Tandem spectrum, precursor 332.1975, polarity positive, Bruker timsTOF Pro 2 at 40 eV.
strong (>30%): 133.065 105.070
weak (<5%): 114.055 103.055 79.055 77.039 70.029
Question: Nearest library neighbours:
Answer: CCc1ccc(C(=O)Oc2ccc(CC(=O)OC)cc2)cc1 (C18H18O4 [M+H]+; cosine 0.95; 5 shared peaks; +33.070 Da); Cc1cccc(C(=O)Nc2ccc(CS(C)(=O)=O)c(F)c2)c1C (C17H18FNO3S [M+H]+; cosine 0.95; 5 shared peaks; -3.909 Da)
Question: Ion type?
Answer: [M+H]+
Question: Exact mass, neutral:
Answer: 331.1896
Question: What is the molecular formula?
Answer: C18H25N3O3
Question: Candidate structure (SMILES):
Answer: Cc1cc(C)cc(C(=O)N2CCN(C(=O)N3CCOCC3)CC2)c1
